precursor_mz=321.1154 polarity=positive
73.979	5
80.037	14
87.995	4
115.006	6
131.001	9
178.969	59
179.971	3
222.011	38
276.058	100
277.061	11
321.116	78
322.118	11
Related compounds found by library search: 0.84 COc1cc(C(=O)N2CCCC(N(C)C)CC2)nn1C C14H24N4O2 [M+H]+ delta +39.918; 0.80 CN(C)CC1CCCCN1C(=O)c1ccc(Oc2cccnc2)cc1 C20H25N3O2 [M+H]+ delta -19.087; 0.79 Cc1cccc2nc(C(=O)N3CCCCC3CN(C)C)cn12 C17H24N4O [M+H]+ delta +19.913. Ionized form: [M+H]+. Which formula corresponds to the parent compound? C12H21ClN4O2S. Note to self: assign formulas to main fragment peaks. 276.058 C10H15ClN3O2S+, 222.011 C6H9ClN3O2S+, 178.969 C4H4ClN2O2S+. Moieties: tertiary amine, sulfonamide, pyrazole, aryl chloride. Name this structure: 1-[(4-chloro-1-methyl-1H-pyrazol-5-yl)sulfonyl]-N,N-dimethylazepan-4-amine. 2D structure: CN(C)C1CCCN(S(=O)(=O)c2c(Cl)cnn2C)CC1. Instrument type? Bruker timsTOF Pro 2. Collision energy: 20/40/60 eV combined. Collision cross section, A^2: 165.0.
